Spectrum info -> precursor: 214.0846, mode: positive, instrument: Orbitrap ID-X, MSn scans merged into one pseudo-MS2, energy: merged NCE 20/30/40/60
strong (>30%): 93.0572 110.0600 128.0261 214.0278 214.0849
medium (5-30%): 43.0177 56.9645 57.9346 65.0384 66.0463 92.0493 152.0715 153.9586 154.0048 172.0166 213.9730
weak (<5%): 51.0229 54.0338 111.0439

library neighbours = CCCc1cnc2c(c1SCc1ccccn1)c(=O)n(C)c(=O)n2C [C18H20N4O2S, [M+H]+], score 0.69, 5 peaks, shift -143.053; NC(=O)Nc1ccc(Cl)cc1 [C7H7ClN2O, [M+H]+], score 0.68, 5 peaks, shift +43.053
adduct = [M+Na]+
neutral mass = 191.0946
formula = C11H13NO2
smiles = O=C(O)c1ccccc1N1CCCC1
